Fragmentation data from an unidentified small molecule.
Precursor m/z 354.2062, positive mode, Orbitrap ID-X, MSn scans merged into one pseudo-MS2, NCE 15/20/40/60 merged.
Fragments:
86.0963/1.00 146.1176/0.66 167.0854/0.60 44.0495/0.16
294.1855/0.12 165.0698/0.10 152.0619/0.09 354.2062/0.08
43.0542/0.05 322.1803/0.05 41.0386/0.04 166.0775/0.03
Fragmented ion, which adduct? [M+H]+. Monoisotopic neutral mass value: 353.1991. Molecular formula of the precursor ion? C22H28NO3+. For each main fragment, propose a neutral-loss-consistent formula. 322.1803 C21H24NO2+, 294.1855 C20H24NO+, 167.0854 C13H11+, 165.0698 C13H9+, 146.1176 C7H16NO2+, 86.0963 C5H12N+, 44.0495 C2H6N+, 43.0542 C3H7+. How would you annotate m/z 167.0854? C13H11+. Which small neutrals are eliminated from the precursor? CH4O (methanol) to 322.1803. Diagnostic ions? 86.0963 = leucine/isoleucine immonium. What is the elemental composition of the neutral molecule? C22H27NO3. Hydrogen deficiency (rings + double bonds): 10. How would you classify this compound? Organic acids and derivatives > Carboxylic acids and derivatives > Amino acids, peptides, and analogues. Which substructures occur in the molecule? ester; amide; methoxy; benzene ring. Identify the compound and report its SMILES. COC(=O)C(CC(C)C)NC(=O)CC(c1ccccc1)c1ccccc1.
